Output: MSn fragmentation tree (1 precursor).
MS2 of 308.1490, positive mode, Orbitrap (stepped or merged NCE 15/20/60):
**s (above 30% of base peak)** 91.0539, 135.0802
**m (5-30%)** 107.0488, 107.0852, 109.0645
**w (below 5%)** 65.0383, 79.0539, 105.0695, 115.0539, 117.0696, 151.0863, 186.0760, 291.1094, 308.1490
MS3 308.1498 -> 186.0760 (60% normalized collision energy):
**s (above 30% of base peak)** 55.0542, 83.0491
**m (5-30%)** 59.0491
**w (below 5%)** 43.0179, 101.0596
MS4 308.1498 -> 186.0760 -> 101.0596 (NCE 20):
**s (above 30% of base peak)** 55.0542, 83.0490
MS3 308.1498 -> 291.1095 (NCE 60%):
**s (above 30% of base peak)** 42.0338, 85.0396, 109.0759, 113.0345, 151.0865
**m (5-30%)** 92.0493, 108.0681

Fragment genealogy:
C16H22NO5+ -(C8H10O)-> C8H12NO4+ -(C3H3NO2)-> C5H9O2+
C16H22NO5+ -(CH5)-> C15H17NO5+
adduct	[M+H]+
formula	C16H21NO5
smiles	O=C(NCc1ccccc1OCC)C1CC(C)C(C(=O)O)O1
name	rac-(2R,3R,5R)-5-{[(2-ethoxyphenyl)methyl]carbamoyl}-3-methyloxolane-2-carboxylic acid
